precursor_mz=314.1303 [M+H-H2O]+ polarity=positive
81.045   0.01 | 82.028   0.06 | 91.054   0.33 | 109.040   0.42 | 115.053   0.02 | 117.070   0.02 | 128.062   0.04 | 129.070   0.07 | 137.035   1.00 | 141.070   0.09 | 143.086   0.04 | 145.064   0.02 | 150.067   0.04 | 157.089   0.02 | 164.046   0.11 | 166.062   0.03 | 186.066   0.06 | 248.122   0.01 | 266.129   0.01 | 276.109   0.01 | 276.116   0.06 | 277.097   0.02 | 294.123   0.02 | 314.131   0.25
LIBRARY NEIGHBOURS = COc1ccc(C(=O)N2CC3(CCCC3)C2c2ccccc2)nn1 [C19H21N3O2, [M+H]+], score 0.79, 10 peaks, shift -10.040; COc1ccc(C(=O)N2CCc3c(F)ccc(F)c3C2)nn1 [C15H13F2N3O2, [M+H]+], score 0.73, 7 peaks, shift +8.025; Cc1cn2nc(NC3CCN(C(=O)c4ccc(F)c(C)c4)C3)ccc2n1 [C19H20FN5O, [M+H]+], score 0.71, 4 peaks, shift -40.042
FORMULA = C17H18FN3O3
DIAGNOSTIC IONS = 91.054 = benzyl/tropylium
SMILES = C(=O)(c1c(C(=O)O)cnn1C)N1CC(F)C(Cc2ccccc2)C1
INSTRUMENT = Bruker timsTOF Pro 2
COLLISION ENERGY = stepped 20/40/60 eV
CCS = 171.2
